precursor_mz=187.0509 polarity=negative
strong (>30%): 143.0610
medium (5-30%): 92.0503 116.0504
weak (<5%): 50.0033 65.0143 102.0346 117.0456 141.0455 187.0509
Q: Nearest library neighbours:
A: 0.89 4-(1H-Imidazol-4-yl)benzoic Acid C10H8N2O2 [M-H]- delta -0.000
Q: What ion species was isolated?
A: [M-H]-
Q: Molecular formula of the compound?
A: C10H8N2O2
Q: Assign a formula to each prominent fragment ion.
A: 143.0610 C9H7N2-
Q: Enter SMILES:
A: Nc1c(C(=O)O)cnc2ccccc12
Q: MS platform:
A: Orbitrap ID-X, MSn scans merged into one pseudo-MS2
Q: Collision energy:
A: stepped or merged NCE 20/30/40/60
